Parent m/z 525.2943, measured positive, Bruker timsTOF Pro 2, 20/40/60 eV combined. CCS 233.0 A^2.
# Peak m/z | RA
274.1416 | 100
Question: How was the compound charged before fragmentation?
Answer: [2M+Na]+
Question: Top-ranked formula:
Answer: C14H21NO3
